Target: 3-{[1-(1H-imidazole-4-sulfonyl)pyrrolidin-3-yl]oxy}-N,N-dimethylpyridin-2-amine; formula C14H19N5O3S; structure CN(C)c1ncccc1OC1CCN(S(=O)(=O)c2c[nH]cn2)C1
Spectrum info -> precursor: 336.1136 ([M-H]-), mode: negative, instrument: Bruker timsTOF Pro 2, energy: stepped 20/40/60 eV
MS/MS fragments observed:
82.018 0.076 / 122.049 0.097 / 129.985 0.116 / 137.072 1.000 = C7H9N2O- / 198.035 0.235 = C7H8N3O2S- / 336.114 0.398 = C14H18N5O3S-
